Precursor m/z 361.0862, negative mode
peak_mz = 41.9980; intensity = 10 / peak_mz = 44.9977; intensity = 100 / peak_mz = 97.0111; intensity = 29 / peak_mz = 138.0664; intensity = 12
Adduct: [M+HCOO]-
Candidate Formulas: C16H16N2O3S (-0.5 ppm), C11H23Cl2N2O2P (+1.8 ppm), C11H17ClN6OS (+2.2 ppm), C10H17N6O2PS (+2.7 ppm); 34 CHNOPSFCl formulas within 5 ppm
Formula: C16H16N2O3S
Fragments: 97.0111 C5H5S-, 41.9980 CNO-
Smiles: Cc1csc(C(=O)NCc2ccc(-c3c(C)noc3C)o2)c1
Instrument: Orbitrap ID-X
Collision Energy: NCE 60
